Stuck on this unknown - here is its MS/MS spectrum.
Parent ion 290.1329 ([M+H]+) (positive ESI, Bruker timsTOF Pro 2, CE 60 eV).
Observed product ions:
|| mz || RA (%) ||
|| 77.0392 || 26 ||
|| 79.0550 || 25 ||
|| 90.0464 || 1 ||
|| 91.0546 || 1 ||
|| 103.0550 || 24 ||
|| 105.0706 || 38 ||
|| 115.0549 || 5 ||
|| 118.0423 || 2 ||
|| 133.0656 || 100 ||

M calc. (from [M+H]+): 290.1329 - 1.0073 = 289.1256 Da
Accurate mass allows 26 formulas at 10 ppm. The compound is C15H19N3OS (+2.6 ppm, 8 rings plus double bonds).
Assign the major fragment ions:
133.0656 C9H9O+, loss of C6H11N3S
115.0549 C9H7+, loss of C6H13N3OS
105.0706 C8H9+, loss of C7H11N3OS
103.0550 C8H7+, loss of C7H13N3OS
79.0550 C6H7+, loss of C9H13N3OS
77.0392 C6H5+, loss of C9H15N3OS; phenyl
Substructures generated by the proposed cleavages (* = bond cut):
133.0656 *Cc1ccc2c(c1)CCO2
The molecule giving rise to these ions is CC(C)Cc1nnc(NCc2ccc3c(c2)CCO3)s1 (C15H19N3OS).
